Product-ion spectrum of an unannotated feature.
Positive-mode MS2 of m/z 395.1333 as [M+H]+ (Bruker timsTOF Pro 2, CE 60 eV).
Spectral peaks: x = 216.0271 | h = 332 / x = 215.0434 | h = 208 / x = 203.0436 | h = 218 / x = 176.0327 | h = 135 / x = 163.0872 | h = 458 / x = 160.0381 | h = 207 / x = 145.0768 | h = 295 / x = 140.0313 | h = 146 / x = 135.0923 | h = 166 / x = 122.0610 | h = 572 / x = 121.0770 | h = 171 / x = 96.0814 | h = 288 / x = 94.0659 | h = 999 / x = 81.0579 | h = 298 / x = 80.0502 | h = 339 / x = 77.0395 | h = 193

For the [M+H]+ case the neutral comes to 395.1333 - 1.0073 = 394.1260 Da.
Accurate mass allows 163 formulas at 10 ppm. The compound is C18H17F3N4O3 (+1.9 ppm, 11 rings plus double bonds).
Fragment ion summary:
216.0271 C9H5F3NO2+, loss of C9H13N3O
215.0434 C9H6F3N2O+, loss of C9H12N2O2
203.0436 C8H6F3N2O+, loss of C10H12N2O2
176.0327 C7H5F3NO+, loss of C11H13N3O2
160.0381 C7H5F3N+, loss of C11H13N3O3
Final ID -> Cc1ncc(C(=O)Nc2cc(C(F)(F)F)cc3c2OCC(=O)N3)c(C(C)C)n1 | C18H17F3N4O3
